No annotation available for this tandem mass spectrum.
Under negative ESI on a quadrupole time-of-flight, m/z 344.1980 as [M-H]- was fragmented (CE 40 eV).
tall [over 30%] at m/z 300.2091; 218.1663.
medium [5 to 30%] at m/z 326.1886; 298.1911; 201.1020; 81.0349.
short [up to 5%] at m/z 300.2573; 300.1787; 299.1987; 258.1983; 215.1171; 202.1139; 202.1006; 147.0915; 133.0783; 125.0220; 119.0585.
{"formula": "C19H27N3O3", "smiles": "CC(C)N1CCN(c2cccc(NC(=O)CC3(C(=O)O)CC3)c2)CC1"}
